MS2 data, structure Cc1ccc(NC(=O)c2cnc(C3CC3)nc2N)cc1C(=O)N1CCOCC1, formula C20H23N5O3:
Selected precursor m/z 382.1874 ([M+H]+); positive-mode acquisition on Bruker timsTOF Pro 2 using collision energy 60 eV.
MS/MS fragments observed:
strong (>30%): 134.0708 [C7H8N3+] 162.0667 [C8H8N3O+]
medium (5-30%): 68.0141 [C3H2NO+] 80.0503 [C5H6N+] 83.0612 89.0393 [C7H5+] 95.0245 106.0657 [C7H8N+] 107.0610 117.0453 [C7H5N2+] 133.0639 210.0673 [C12H8N3O+]
CCS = 190.0
